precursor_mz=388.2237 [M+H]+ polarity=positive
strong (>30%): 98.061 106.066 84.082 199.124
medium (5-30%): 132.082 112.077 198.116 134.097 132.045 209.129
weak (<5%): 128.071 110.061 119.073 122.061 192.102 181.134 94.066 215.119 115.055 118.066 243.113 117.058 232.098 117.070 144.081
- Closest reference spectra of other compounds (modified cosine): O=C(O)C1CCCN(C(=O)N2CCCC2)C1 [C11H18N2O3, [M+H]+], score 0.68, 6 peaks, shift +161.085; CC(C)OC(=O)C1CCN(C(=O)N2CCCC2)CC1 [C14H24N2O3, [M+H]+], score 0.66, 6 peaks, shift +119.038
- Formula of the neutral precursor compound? C21H29N3O4
- Any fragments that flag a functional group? 84.082 = tetrahydropyridinium (piperidine type)
- List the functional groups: carboxylic acid; amide; urea; benzene ring; piperidine; pyrrolidine
- Title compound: 2-methyl-3-{4-[1-(pyrrolidine-1-carbonyl)piperidine-3-amido]phenyl}propanoic acid
- Canonical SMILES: CC(Cc1ccc(NC(=O)C2CCCN(C(=O)N3CCCC3)C2)cc1)C(=O)O
- MS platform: Bruker timsTOF Pro 2
- Which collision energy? 60 eV
- Collision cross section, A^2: 205.9
